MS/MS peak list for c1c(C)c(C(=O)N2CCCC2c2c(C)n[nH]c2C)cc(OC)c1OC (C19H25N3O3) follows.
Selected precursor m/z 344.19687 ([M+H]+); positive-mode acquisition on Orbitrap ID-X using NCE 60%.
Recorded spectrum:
{78.04632, 4} / {79.05407, 2} / {80.06188, 4} / {91.05401, 6} / {105.06983, 5} / {107.04896, 6} / {108.05681, 8} / {121.02825, 6} / {136.05180, 44} / {149.10747, 3} / {151.07524, 100} / {179.07024, 86}
